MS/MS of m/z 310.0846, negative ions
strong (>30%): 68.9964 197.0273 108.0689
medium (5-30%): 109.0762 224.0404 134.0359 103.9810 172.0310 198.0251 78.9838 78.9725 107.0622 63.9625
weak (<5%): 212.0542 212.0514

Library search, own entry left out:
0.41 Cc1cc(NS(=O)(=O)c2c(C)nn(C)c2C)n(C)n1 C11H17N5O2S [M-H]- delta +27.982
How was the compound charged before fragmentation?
[M-H]-
Exact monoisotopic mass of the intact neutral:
311.0915
What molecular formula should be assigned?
C11H16F3N3O2S
Which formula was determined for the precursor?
C11H15F3N3O2S-
Output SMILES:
Cc1nn(C)c(C)c1S(=O)(=O)NC1(C(F)(F)F)CCC1
Instrument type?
Bruker timsTOF Pro 2
Collision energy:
60 eV
Collision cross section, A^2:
160.8
